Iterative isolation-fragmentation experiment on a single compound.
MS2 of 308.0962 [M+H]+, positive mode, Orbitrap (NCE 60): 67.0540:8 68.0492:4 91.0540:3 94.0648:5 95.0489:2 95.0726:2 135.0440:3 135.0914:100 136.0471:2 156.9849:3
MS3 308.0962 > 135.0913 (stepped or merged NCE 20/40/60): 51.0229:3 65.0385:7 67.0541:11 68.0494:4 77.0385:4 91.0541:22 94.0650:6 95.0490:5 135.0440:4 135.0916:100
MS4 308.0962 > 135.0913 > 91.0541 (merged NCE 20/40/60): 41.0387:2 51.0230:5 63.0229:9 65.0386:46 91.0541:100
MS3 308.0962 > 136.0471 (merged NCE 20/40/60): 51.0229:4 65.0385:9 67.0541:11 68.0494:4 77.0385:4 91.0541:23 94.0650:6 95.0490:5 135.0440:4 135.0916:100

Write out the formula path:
C15H16ClFN3O+ -(C7H5ClFNO)-> C8H11N2+ -(CH4N2)-> C7H7+
{"formula": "C15H15ClFN3O", "smiles": "Cn1nc(CNC(=O)c2c(F)cccc2Cl)cc1C1CC1"}
